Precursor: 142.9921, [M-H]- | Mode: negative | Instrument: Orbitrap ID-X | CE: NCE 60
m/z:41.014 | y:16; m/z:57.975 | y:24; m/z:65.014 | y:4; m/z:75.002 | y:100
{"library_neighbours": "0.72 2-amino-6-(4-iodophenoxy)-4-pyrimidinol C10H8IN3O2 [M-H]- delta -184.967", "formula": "C4H4N2O2S", "fragments": "75.002 CH3N2S-, 57.975 CNS-, 41.014 CHN2-", "class": "Diazines", "groups": "lactam; thiol", "name": "2-THIOBARBITURIC ACID", "smiles": "N1C(=O)CC(=O)N=C1S"}
